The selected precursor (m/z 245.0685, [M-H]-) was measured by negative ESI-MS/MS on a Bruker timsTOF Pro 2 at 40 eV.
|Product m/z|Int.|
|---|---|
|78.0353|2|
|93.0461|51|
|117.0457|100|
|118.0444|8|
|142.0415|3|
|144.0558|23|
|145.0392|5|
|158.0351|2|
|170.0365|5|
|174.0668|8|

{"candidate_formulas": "C11H10N4O3 (+2.0 ppm), C7H15FO8 (+2.8 ppm), C10H14O7 (+7.4 ppm); 21 CHNOPSFCl formulas within 10 ppm", "formula": "C11H10N4O3", "fragments": "174.0668 C9H8N3O-; 170.0365 C9H4N3O-; 144.0558 C8H6N3-; 142.0415 C8H4N3-", "smiles": "O=C(O)CNC(=O)c1cnn(-c2cccnc2)c1"}
